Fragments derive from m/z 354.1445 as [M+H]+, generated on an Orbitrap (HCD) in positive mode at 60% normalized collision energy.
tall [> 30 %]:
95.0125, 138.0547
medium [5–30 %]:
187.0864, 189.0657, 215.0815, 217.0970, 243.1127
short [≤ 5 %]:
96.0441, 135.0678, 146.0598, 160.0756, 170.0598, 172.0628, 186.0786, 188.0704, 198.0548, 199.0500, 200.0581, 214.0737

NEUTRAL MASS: 353.1376
PRECURSOR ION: C19H20N3O4+
FORMULA: C19H19N3O4
SMILES: CCOc1ccc(-c2ccc(=O)n(CCNC(=O)c3ccco3)n2)cc1
